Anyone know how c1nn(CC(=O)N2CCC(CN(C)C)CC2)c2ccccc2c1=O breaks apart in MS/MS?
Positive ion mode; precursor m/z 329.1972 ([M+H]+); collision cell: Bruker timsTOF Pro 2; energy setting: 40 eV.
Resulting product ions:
(132.045 100.0)
(159.056 73.0)
(187.051 36.2)
(98.097 35.8)
(96.081 33.3)
(110.097 15.3)
Collision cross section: 167.8
